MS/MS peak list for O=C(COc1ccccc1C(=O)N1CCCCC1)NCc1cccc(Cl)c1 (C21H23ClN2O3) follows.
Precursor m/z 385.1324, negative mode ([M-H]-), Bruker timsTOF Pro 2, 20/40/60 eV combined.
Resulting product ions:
355.1145 3
327.1290 6
204.1038 100
136.0414 2
118.0320 3
107.0588 3
105.0368 3
94.0422 3
93.0349 8
93.0322 5
Ion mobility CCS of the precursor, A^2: 192.4
